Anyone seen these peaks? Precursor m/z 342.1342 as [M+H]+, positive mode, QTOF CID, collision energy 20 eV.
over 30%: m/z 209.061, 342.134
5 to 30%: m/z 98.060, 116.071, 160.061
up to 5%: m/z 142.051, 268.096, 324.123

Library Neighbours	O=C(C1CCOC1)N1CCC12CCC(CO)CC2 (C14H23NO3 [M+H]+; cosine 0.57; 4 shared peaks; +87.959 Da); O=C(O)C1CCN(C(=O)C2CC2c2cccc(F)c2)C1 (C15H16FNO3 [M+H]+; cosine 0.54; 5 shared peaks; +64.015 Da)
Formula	C19H19NO5
Precursor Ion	C19H20NO5+
Fragments	324.123 C19H18NO4+; 209.061 C14H9O2+; 160.061 C6H10NO4+; 116.071 C5H10NO2+; 98.060 C5H8NO+
Smiles	Cc1c(C(=O)N2CC(O)C(O)C(O)C2)oc2c1ccc1ccccc12
